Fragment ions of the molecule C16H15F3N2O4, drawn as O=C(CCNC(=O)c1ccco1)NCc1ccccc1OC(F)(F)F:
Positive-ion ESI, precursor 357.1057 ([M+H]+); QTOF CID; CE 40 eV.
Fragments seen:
95.0132: 100%; 109.0457: 17%;
112.0398: 19%; 124.0397: 54%;
152.0516: 3%; 166.0508: 10%;
175.0372: 30%
